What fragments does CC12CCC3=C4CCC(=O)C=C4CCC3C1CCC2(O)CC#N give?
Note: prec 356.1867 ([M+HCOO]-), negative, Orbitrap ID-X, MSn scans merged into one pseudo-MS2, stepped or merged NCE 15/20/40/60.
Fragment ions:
|peak_mz|INTENSITY [%]|label|
|:-:|:-:|:-:|
|356.185|4||
|310.180|7|C20H24NO2-|
|292.170|4|C20H22NO-|
|44.998|100||
